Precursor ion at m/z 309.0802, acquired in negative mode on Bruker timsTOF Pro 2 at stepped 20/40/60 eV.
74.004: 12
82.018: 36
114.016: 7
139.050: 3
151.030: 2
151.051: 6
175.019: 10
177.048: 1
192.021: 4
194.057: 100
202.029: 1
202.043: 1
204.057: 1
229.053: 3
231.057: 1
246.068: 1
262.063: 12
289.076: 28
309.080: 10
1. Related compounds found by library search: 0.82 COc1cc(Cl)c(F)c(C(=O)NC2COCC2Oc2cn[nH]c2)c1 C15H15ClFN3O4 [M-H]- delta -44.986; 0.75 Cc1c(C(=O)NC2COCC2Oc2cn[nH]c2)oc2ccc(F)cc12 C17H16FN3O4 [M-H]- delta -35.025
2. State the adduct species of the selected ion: [M-H]-
3. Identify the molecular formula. C13H12F2N4O3
4. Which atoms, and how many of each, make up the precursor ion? C13H11F2N4O3-
5. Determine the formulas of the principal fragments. 289.076 C13H10FN4O3-, 262.063 C12H9FN3O3-, 194.057 C8H8N3O3-, 151.051 C7H7N2O2-, 139.050 C6H7N2O2-, 114.016 C5H2F2N-, 82.018 C3H2N2O-
6. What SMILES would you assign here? O=C(NC1COCC1Oc1cn[nH]c1)c1ncc(F)cc1F
